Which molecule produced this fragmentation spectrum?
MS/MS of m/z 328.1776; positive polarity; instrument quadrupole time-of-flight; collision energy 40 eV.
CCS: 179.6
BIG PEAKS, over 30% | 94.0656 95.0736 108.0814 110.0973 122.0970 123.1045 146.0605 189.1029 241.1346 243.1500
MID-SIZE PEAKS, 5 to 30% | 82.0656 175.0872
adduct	[M+H]+
formula	C17H21N5O2
smiles	C(#N)c1ccc(OCCN2CCCC(O)(Cn3ccnn3)C2)cc1
